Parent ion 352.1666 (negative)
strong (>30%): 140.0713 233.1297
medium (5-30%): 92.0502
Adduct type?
[M-H]-
What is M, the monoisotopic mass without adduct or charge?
353.1739
Formulas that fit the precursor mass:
C20H23N3O3 (-0.2 ppm), C11H25FN7O3P (-0.5 ppm), C8H23F4N9S (+1.6 ppm), C14H29Cl2N5O (-2.9 ppm), C17H24FN3O4 (-3.4 ppm); 23 CHNOPSFCl formulas within 5 ppm
Write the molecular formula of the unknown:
C20H23N3O3
Formula, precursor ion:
C20H22N3O3-
Structure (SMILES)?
O=C(Nc1ccccc1)NC1CCCC(OC(=O)Nc2ccccc2)C1
Instrument:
Orbitrap ID-X
CE:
NCE 20
